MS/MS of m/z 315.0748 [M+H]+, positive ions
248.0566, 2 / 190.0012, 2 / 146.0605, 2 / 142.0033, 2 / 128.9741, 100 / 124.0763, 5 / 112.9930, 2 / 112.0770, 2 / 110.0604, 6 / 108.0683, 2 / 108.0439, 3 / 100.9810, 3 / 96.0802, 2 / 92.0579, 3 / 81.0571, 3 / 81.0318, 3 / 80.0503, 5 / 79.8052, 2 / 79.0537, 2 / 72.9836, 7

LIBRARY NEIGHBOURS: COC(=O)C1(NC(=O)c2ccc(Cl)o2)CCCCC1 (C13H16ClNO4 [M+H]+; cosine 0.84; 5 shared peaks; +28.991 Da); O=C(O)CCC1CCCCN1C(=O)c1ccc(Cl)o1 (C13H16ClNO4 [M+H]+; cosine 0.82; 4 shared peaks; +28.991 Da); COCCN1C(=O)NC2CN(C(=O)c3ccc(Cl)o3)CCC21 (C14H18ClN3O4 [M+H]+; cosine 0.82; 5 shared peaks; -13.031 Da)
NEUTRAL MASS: 314.0669
FORMULA: C13H15ClN2O5
NAME: (2S,5S)-1-(5-chlorofuran-2-carbonyl)-5-(methylcarbamoyl)piperidine-2-carboxylic acid
SMILES: CNC(=O)C1CCC(C(=O)O)N(C(=O)c2ccc(Cl)o2)C1
INSTRUMENT: Bruker timsTOF Pro 2
COLLISION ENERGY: 60 eV
CCS: 241.9
